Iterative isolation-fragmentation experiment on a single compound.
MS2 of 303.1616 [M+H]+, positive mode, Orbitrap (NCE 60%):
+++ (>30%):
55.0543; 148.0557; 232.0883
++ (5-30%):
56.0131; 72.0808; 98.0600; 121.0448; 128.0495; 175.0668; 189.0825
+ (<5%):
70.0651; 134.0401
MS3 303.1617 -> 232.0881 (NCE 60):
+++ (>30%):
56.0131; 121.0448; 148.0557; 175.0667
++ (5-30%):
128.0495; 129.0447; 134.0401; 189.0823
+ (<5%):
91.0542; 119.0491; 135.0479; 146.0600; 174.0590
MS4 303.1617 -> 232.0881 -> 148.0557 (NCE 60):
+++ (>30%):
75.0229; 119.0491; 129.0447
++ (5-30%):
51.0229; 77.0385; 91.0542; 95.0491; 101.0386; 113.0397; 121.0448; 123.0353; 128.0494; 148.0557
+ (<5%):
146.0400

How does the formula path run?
C16H20FN4O+ -(C4H9N)-> C12H11FN3O+
Deduce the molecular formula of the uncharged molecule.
C16H19FN4O
Putative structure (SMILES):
Cc1nccn1-c1ccc(F)cc1CNC(=O)N1CCCC1
